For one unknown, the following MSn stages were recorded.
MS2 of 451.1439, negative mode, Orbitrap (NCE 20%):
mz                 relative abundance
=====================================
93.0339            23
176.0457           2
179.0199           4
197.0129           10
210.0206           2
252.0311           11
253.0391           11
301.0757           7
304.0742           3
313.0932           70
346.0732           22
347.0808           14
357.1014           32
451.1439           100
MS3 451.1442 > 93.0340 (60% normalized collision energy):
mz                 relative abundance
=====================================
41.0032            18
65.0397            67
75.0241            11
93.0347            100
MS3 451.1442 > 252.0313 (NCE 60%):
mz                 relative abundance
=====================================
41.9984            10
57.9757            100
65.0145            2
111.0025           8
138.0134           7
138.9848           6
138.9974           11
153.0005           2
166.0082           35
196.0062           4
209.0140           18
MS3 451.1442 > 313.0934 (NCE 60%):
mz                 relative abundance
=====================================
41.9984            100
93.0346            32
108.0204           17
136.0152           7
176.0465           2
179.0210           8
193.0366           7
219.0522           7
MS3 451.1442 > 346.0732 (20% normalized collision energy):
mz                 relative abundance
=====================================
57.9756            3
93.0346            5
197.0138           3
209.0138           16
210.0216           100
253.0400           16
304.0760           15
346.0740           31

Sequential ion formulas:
C23H23N4O4S- -(C17H18N4O3S)-> C6H5O-
C23H23N4O4S- -(C8H10S)-> C15H13N4O4-
C23H23N4O4S- -(C8H9)-> C15H14N4O4S-
Q: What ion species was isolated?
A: [M-H]-
Q: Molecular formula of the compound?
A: C23H24N4O4S
Q: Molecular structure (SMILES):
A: Cn1c(=O)[nH]c(=O)c2c1nc(SCCc1ccccc1)n2CC(O)COc1ccccc1
